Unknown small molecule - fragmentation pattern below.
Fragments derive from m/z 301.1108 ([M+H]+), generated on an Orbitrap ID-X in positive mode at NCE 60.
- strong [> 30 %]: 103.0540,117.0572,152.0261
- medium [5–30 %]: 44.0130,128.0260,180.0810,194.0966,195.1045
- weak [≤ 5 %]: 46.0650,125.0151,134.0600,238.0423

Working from [M+H]+: M = 301.1108 - 1.0073 = 300.1035 Da.
Formula: C17H17ClN2O, +1.9 ppm, RDBE 10 (one of 21 candidates at 5 ppm).
Diagnostic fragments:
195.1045 C14H13N+, loss of C3H5ClNO
194.0966 C14H12N+, loss of C3H6ClNO
180.0810 C13H10N+, loss of C4H8ClNO
152.0261 C8H7ClN+, loss of C9H11NO
117.0572 C8H7N+, loss of C9H11ClNO
103.0540 C8H7+, loss of C9H11ClN2O
44.0130 CH2NO+, loss of C16H16ClN
Structural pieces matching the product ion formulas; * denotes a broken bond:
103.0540 *C(*)(C)c1ccccc1
Spectrum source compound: CCN=C1Nc2ccc(Cl)cc2C(C)(c2ccccc2)O1, C17H17ClN2O.
Name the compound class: Organoheterocyclic compounds > Benzoxazines
